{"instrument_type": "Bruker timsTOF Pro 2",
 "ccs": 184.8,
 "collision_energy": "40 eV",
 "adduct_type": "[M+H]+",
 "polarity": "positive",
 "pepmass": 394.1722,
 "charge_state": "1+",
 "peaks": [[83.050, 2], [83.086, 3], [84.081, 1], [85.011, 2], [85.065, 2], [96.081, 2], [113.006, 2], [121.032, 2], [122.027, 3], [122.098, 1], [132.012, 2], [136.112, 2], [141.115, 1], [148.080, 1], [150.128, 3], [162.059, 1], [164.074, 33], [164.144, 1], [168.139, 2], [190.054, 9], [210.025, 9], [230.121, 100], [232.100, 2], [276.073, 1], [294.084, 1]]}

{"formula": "C17H31NO5S2", "precursor_ion": "C17H32NO5S2+", "rdbe": "3", "smiles": "CC(C)C(C(=O)N1CCC(C)S(=O)(=O)CC1)S(=O)(=O)C1CCCCC1", "name": "4-[2-(cyclohexanesulfonyl)-3-methylbutanoyl]-7-methyl-1lambda6,4-thiazepane-1,1-dione"}
